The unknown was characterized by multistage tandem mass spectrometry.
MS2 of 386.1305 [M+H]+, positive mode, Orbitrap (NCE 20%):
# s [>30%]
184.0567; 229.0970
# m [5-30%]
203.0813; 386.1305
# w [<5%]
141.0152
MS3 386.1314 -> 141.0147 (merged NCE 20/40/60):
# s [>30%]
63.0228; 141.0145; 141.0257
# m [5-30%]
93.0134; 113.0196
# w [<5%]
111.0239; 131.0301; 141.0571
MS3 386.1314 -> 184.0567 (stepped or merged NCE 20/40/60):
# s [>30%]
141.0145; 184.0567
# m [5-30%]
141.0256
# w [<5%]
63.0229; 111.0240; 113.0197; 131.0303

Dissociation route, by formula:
C20H18F2N3O3+ -(C13H15N3O2)-> C7H3F2O+
C20H18F2N3O3+ -(C11H10N2O2)-> C9H8F2NO+
Identify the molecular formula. C20H17F2N3O3. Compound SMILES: COc1ccc(-c2ccc(=O)n(CCNC(=O)c3c(F)cccc3F)n2)cc1.
